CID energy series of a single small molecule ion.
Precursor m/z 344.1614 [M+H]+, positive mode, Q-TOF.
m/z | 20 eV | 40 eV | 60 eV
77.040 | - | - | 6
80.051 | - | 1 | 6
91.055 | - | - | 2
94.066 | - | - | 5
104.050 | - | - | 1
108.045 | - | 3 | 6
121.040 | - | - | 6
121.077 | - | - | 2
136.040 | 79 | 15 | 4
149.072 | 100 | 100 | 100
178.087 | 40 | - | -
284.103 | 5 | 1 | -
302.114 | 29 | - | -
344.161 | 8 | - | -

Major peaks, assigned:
302.114 C15H16N3O4+; 178.087 C10H12NO2+; 149.072 C8H9N2O+; 136.040 C7H6NO2+
Predicted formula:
C18H21N3O4
Deduced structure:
CC(C)Oc1ccc(C(=O)O)cc1NC(=O)c1n[nH]c2c1CCCC2
